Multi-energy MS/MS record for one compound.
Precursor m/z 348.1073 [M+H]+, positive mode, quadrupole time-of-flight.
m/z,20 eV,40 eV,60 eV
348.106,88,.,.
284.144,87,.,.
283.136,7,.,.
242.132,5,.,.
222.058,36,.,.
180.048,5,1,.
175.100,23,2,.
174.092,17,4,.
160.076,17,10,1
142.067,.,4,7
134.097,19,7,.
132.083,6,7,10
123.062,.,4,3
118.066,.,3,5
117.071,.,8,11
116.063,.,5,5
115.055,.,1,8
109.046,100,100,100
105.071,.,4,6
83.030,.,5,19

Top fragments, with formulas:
222.058 C11H12NO2S+, 109.046 C7H6F+
So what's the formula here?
C18H18FNO3S
Tentative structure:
S(=O)(=O)(CC(=O)N1CCc2ccccc2C1)Cc1cccc(F)c1
